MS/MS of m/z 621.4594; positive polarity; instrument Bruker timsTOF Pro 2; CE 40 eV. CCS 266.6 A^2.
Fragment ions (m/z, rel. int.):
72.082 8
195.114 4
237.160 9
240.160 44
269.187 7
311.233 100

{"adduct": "[2M+H]+", "neutral_mass": "310.2256", "formula": "C17H30N2O3", "fragments": "311.233 C17H31N2O3+; 240.160 C13H22NO3+; 237.160 C13H21N2O2+", "groups": "amide, lactam, piperidine", "smiles": "CC(C)COC1CCN(C(=O)C2CC(=O)N(C(C)C)C2)CC1"}
